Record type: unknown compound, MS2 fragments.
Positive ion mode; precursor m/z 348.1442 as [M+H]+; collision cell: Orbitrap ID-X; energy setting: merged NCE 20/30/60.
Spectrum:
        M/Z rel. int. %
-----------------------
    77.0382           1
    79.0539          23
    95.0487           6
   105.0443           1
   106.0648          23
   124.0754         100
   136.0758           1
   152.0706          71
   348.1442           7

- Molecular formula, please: C19H17N5O2
- Structure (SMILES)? Cc1cnc(-c2nc(-c3cccc(-n4c(C)c[nH]c4=O)c3)no2)c(C)c1
